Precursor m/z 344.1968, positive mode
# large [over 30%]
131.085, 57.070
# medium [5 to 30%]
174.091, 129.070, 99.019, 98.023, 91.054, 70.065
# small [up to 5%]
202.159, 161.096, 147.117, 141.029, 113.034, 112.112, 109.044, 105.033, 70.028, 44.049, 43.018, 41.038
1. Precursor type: [M+H]+
2. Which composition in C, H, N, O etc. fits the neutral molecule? C19H25N3O3
3. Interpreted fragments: 174.091 C11H12NO+; 131.085 C10H11+; 129.070 C10H9+; 70.065 C4H8N+; 57.070 C4H9+
4. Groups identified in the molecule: amide; imide; urea; benzene ring; pyrrolidine
5. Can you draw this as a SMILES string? c1cc(C(C)(C)C)ccc1C1CCCN1C(=O)CC1NC(=O)NC1=O
6. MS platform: Orbitrap ID-X
7. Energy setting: 60% (normalized)
